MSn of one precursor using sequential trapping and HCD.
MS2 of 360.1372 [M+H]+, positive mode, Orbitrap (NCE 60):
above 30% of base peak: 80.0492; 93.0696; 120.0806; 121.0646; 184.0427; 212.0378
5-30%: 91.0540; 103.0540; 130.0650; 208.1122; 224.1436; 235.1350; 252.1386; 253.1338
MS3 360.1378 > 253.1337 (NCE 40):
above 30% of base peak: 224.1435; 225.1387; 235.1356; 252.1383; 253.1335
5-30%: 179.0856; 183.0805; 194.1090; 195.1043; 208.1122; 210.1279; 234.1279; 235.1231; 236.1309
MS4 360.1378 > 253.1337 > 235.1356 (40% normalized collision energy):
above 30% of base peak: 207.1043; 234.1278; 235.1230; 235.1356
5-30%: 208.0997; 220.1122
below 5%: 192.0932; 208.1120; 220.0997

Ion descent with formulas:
C18H22N3O3S+ -(C2H5NO2S)-> C16H17N2O+
1. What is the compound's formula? C18H21N3O3S
2. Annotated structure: Cc1cc(S(N)(=O)=O)cc(C(=O)N2CCCC2c2ccncc2)c1C
